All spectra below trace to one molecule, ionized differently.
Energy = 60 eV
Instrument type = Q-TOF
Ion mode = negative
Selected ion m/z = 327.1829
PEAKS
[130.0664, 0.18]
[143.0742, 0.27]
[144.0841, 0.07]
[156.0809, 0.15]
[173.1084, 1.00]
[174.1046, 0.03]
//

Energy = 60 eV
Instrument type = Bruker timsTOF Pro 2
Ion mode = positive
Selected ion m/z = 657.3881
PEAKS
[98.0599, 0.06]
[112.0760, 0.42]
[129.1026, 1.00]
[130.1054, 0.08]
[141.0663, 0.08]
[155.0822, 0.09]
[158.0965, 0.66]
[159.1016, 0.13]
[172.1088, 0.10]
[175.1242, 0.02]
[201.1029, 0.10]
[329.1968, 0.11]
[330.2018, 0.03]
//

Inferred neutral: 328.1902 from 327.1829 as [M-H]-, 328.1904 from 657.3881 as [2M+H]+
{"formula": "C18H24N4O2", "fragments": "from the [2M+H]+ precursor, 329.1968 C18H25N4O2+, 172.1088 C7H14N3O2+, 158.0965 C11H12N+, 129.1026 C6H13N2O+, 112.0760 C6H10NO+", "smiles": "Cc1cccc2c(CCNC(=O)NC3CCC(=O)N(C)C3)c[nH]c12"}
